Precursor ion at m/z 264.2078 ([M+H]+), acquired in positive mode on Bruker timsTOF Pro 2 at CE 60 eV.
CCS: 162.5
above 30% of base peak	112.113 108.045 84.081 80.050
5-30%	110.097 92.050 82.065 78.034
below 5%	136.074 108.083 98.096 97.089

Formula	C15H25N3O
Smiles	CCOc1ncccc1CNC1CCCN(CC)C1
